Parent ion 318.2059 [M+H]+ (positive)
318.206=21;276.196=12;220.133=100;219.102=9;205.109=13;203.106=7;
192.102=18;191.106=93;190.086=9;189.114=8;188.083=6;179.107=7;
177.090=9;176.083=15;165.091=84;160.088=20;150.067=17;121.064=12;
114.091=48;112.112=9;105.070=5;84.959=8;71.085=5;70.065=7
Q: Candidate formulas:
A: C17H29F2NS (-0.8 ppm), C19H27NO3 (-1.5 ppm), C12H27N7OS (-3.6 ppm); 8 CHNOPSFCl formulas within 5 ppm
Q: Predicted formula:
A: C19H27NO3
Q: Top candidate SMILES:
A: CCCCC1CN2CCc3cc(OC)c(OC)cc3C2CC1=O
Q: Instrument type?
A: Orbitrap ID-X
Q: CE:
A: NCE 45
